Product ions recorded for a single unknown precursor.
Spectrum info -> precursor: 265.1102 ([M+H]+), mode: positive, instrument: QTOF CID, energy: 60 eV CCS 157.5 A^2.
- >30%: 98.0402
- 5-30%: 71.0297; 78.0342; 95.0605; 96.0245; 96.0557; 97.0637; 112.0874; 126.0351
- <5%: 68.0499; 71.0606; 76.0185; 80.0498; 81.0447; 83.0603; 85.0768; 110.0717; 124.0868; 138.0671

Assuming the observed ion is [M+H]+, M is 265.1102 - 1.0073 = 264.1029 Da.
Elemental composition C12H13FN4O2 (+2.5 ppm, RDBE 8), picked from 20 formulas within 10 ppm.
Taking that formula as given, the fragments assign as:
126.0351 C6H5FNO+, loss of C6H9N3O
124.0868 C6H10N3+, loss of C6H4FNO2
112.0874 C5H10N3+, loss of C7H4FNO2
98.0402 C5H5FN+, loss of C7H9N3O2
96.0557 C4H6N3+, loss of C8H8FNO2
96.0245 C5H3FN+, loss of C7H11N3O2
95.0605 C5H7N2+, loss of C7H7FN2O2
78.0342 C5H4N+, loss of C7H10FN3O2
68.0499 C4H6N+, loss of C8H8FN3O2
Matched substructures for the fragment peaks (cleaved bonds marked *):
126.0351 *Cn1cc(F)ccc1=O
112.0874 *Nc1cc(C)nn1C
95.0605 *c1cc(C)nn1C
Answer: N-(1,3-dimethyl-1H-pyrazol-5-yl)-2-(5-fluoro-2-oxo-1,2-dihydropyridin-1-yl)acetamide; C12H13FN4O2; Cc1cc(NC(=O)Cn2cc(F)ccc2=O)n(C)n1
